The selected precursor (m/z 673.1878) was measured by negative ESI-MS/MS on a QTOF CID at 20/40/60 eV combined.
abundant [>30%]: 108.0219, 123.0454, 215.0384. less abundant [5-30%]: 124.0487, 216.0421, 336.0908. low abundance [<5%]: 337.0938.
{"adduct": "[2M-H]-", "neutral_mass": "337.0984", "formula": "C16H19NO5S", "precursor_ion": "C32H37N2O10S2-", "fragments": "215.0384 C9H11O4S-, 123.0454 C7H7O2-, 108.0219 C6H4O2-", "smiles": "COc1ccc(OCCS(=O)(=O)N(C)c2ccc(O)cc2)cc1", "name": "N-(4-hydroxyphenyl)-2-(4-methoxyphenoxy)-N-methylethane-1-sulfonamide"}
